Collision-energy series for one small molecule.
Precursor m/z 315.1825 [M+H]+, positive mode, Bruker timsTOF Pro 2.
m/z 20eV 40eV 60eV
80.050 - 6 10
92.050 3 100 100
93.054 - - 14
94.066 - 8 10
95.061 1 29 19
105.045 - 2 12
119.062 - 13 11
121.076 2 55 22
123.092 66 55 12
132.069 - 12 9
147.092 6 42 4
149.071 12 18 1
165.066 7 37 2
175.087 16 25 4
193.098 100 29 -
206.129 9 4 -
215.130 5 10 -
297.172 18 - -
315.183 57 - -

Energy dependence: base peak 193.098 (C10H13N2O2+) at low CE -> 92.050 (C6H6N+) at high CE.
Question: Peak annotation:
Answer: 297.172 C17H21N4O+; 193.098 C10H13N2O2+; 175.087 C10H11N2O+; 165.066 C8H9N2O2+; 149.071 C8H9N2O+; 147.092 C9H11N2+; 132.069 C8H8N2+; 123.092 C7H11N2+
Question: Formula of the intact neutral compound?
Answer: C17H22N4O2
Question: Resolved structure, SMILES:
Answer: Cc1cccnc1N(C)C(=O)C1CCCOC1c1ccnn1C
